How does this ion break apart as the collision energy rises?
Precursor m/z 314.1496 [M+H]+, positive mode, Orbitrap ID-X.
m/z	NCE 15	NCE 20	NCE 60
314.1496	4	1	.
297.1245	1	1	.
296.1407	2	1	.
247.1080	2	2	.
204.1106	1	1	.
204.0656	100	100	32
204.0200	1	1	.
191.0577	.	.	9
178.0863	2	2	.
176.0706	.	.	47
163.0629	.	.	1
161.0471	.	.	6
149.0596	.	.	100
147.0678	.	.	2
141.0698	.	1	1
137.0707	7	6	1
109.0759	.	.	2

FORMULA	C17H19N3O3
SMILES	COc1cc2cc(C(=O)NCCn3cccc3)[nH]c2cc1OC
NAME	5,6-dimethoxy-N-[2-(1H-pyrrol-1-yl)ethyl]-1H-indole-2-carboxamide
